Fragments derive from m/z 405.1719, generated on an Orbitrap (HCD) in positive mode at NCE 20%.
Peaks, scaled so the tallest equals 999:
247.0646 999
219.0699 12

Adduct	[M+H]+
Formula	C18H24N6O3S
Smiles	CCOC(=O)N1CCN(C(=O)CSc2ccc(-n3nc(C)cc3C)nn2)CC1
